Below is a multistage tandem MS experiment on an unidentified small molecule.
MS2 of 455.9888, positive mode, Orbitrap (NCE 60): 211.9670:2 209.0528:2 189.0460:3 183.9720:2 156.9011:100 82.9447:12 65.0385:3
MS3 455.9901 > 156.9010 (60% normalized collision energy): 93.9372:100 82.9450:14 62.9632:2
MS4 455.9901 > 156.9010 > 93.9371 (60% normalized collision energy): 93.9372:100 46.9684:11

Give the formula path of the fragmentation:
C16H12Cl3F3N3O3+ -(C13H12F3N3O2)-> C3Cl3O+ -(CClO)-> C2Cl2+
The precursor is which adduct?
[M+H]+
Predicted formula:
C16H11Cl3F3N3O3
Class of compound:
Organoheterocyclic compounds > Azoles > Pyrazoles
Give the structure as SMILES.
C(=O)(OCC)c1cnn(-c2ccc(NC(=O)C(Cl)=C(Cl)Cl)cc2)c1C(F)(F)F
Best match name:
Pyr3
